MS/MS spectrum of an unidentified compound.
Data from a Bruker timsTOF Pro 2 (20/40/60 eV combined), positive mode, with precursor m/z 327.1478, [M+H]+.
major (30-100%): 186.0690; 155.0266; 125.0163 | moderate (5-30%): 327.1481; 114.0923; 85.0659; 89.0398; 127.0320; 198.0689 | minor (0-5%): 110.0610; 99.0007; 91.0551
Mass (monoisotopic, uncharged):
326.1397
Best-matching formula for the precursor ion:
C16H24ClN2O3+
Do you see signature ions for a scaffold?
125.0163 = chlorobenzyl, 91.0551 = benzyl/tropylium
What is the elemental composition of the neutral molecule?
C16H23ClN2O3
Suggested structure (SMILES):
COc1ccc(Cl)cc1CN(C)C(=O)C1(OC)CCNCC1
Compound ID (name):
N-[(5-chloro-2-methoxyphenyl)methyl]-4-methoxy-N-methylpiperidine-4-carboxamide
